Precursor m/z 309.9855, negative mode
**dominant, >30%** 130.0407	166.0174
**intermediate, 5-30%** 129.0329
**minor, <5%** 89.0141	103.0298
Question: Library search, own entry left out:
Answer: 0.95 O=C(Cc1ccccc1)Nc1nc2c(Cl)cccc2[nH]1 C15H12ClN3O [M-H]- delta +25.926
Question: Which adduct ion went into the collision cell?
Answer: [M-H]-
Question: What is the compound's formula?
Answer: C11H6ClN3O6
Question: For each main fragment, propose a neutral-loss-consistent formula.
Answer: 166.0174 C7H5ClN3-; 130.0407 C7H4N3-; 129.0329 C7H3N3-
Question: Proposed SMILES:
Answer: N#Cc1cc(NC(=O)C(=O)O)c(Cl)c(NC(=O)C(=O)O)c1
Question: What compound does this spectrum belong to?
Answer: Lodoxamide
Question: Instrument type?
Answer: Orbitrap ID-X
Question: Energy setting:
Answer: NCE 60
